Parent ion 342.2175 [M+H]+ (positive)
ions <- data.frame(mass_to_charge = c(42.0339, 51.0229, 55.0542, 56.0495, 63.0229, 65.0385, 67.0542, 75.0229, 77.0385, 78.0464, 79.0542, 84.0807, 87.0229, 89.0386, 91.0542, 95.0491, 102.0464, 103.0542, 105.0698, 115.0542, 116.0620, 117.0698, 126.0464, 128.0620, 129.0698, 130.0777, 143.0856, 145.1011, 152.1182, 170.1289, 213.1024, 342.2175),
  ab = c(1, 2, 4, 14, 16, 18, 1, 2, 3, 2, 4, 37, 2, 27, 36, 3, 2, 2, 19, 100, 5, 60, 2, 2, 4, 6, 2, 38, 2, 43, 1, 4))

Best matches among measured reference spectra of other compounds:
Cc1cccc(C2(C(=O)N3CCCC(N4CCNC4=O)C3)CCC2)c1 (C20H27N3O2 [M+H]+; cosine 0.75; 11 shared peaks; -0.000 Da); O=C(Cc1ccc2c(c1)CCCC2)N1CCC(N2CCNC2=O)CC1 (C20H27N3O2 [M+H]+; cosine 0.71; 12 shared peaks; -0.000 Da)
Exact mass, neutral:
341.2103
So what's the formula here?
C20H27N3O2
Enter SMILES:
Cc1ccccc1C1(C(=O)N2CCCC(N3CCNC3=O)C2)CCC1
Instrument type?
Orbitrap ID-X, MSn scans merged into one pseudo-MS2
Energy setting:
stepped or merged NCE 20/30/40/60
